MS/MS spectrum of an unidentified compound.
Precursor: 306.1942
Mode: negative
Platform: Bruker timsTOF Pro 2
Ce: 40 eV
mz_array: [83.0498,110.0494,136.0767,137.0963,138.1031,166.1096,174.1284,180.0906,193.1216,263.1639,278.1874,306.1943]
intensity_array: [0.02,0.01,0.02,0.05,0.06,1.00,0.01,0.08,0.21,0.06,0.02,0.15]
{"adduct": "[M-H]-", "fragments": "193.1216 C12H17O2-; 180.0906 C7H10N5O-; 166.1096 C7H12N5-; 138.1031 C7H12N3-; 137.0963 C9H13O-", "formula": "C15H25N5O2", "smiles": "CC(C(=O)N1CCCCC1Cc1nn[nH]n1)C1CCOCC1"}
